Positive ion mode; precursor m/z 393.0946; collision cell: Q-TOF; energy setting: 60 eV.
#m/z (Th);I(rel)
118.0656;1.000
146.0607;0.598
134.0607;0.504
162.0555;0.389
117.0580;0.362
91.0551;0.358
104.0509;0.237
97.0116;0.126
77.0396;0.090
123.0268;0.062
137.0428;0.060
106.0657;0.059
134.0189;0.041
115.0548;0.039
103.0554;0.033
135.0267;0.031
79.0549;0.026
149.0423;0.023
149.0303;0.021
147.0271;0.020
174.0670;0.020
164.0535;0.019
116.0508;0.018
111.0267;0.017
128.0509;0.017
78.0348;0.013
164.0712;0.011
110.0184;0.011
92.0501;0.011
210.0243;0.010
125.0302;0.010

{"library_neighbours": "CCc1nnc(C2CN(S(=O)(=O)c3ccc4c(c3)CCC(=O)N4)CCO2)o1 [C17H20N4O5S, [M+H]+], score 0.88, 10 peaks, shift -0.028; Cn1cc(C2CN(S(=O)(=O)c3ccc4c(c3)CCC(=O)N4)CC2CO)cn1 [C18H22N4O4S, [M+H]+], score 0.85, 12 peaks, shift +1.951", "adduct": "[M+H]+", "formula": "C18H20N2O4S2", "fragments": "146.0607 C9H8NO+, 134.0607 C8H8NO+, 118.0656 C8H8N+", "diagnostic_ions": "91.0551 = benzyl/tropylium, 77.0396 = phenyl", "smiles": "C1(=O)CCc2cc(S(=O)(=O)N3CC(CO)C(c4ccsc4)C3)ccc2N1", "name": "6-{[3-(hydroxymethyl)-4-(thiophen-3-yl)pyrrolidin-1-yl]sulfonyl}-1,2,3,4-tetrahydroquinolin-2-one"}
